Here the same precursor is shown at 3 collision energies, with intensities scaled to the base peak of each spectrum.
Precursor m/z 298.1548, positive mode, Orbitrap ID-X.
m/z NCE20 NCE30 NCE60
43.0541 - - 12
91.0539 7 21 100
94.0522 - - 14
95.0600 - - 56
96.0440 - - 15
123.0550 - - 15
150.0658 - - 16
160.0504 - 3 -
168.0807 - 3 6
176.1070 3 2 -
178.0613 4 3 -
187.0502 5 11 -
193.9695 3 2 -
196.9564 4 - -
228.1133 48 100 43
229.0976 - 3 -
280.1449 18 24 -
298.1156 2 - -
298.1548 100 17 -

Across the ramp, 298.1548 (C17H20N3O2+) is the base peak at the low end and 91.0539 (C7H7+) at the high end.
Q: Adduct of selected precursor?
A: [M+H]+
Q: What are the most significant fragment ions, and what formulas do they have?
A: 280.1449 C17H18N3O+, 228.1133 C13H14N3O+, 187.0502 C10H7N2O2+, 150.0658 C7H8N3O+, 123.0550 C6H7N2O+, 95.0600 C5H7N2+, 94.0522 C5H6N2+, 91.0539 C7H7+
Q: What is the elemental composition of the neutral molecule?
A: C17H19N3O2
Q: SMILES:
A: CC(C)C(=O)Nc1cc(C(=O)NCc2ccccc2)ccn1
